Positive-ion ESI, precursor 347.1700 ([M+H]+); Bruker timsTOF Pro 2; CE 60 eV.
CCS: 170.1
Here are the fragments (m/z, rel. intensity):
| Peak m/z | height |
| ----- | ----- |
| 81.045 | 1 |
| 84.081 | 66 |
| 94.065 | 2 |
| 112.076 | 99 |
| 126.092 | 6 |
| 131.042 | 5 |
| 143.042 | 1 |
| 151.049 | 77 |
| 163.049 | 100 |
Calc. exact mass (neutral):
346.1617
Elemental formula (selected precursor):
C15H22F3N4O2+
Fragment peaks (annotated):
163.049 C6H6F3N2+, 151.049 C5H6F3N2+, 126.092 C7H12NO+, 112.076 C6H10NO+, 84.081 C5H10N+
Give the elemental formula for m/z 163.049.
C6H6F3N2+
The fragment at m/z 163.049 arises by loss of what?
C9H16N2O2
Indicative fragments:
84.081 = tetrahydropyridinium (piperidine type)
Formula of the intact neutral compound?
C15H21F3N4O2
RDBE:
6
Groups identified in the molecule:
amide; piperidine; imidazole; trifluoromethyl
Top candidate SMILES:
CC(=O)N1CCCC(C(=O)N(C)Cc2nccn2CC(F)(F)F)C1
